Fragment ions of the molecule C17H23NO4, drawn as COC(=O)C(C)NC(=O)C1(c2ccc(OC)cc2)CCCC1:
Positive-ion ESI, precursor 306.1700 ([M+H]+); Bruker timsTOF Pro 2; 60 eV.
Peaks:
77.0387 : 60 = C6H5+
78.0459 : 35 = C6H6+
91.0547 : 111 = C7H7+
119.0495 : 31 = C8H7O+
121.0652 : 999 = C8H9O+
134.0729 : 76 = C9H10O+
